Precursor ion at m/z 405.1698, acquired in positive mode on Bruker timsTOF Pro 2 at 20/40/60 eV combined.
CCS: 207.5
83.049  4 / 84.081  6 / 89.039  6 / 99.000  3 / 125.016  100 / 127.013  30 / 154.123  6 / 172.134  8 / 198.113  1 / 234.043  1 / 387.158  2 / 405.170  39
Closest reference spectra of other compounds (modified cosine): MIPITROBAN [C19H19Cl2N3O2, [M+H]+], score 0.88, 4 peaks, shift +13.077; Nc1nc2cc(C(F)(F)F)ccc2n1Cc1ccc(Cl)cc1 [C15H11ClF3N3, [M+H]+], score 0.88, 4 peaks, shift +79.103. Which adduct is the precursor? [M+H]+. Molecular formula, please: C20H25ClN4O3. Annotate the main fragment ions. 172.134 C9H18NO2+; 125.016 C7H6Cl+; 89.039 C7H5+. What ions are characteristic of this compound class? 125.016 = chlorobenzyl. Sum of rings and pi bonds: 10. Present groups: urea, benzene ring, morpholine, pyrazole, aryl chloride. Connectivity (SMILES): CC1(C)CN(C(=O)Nc2cnn(Cc3ccc(Cl)cc3)c2)CC2(CCOC2)O1.
